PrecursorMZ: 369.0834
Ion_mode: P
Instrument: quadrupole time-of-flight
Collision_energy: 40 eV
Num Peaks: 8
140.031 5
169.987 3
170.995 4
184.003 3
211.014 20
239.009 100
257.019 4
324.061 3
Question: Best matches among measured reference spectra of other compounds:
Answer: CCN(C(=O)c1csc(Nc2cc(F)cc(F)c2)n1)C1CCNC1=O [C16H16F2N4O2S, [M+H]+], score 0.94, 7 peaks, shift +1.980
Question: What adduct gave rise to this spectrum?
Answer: [M+H]+
Question: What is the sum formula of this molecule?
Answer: C15H14F2N4O3S
Question: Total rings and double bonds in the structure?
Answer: 10
Question: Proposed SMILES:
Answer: c1(C(=O)N2CCOC(C(N)=O)C2)csc(Nc2cc(F)cc(F)c2)n1
